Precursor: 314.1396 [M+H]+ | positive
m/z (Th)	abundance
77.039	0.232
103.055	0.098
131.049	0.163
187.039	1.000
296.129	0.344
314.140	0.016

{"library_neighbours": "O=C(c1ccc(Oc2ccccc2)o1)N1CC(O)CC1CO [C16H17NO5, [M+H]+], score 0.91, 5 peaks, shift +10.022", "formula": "C18H19NO4", "precursor_ion": "C18H20NO4+", "name": "3-cyclopropyl-1-(5-phenoxyfuran-2-carbonyl)pyrrolidin-3-ol", "smiles": "O=C(c1ccc(Oc2ccccc2)o1)N1CCC(O)(C2CC2)C1", "instrument": "Bruker timsTOF Pro 2", "collision_energy": "20/40/60 eV combined", "ccs": "258.5"}
